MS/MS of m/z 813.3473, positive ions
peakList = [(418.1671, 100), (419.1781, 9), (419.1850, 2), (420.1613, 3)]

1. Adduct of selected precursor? [2M+Na]+
2. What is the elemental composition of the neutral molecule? C21H25N5OS
3. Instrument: Bruker timsTOF Pro 2
4. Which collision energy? 20 eV
5. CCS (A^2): 280.0
